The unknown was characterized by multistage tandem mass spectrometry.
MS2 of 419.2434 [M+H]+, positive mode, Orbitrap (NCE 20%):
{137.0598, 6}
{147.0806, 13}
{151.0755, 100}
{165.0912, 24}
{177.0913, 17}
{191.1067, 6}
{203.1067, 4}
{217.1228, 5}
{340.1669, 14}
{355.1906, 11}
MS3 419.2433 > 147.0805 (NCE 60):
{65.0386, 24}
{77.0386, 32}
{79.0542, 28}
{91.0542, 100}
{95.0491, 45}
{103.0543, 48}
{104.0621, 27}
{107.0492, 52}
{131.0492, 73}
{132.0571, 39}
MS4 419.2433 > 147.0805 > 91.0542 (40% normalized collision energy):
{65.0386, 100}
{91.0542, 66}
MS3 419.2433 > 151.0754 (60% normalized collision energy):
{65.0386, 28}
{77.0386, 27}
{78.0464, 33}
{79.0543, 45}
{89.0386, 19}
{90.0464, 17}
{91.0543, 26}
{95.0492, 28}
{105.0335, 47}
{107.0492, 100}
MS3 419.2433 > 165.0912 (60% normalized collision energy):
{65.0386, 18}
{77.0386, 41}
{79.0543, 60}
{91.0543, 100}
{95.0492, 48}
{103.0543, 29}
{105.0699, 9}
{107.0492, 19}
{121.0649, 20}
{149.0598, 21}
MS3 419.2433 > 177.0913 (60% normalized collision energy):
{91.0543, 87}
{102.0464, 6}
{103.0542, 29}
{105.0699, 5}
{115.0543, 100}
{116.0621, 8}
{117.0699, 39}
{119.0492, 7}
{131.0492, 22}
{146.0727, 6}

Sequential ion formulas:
C24H35O6+ -(C14H24O5)-> C10H11O+ -(C3H4O)-> C7H7+
C24H35O6+ -(C15H24O4)-> C9H11O2+
C24H35O6+ -(C14H22O4)-> C10H13O2+
C24H35O6+ -(C13H22O4)-> C11H13O2+
1. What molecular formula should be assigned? C24H34O6
2. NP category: Shikimates and Phenylpropanoids / Lignans
3. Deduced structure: COCC(Cc1ccc(OC)c(OC)c1)C(COC)Cc1ccc(OC)c(OC)c1
4. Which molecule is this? Phyllanthin
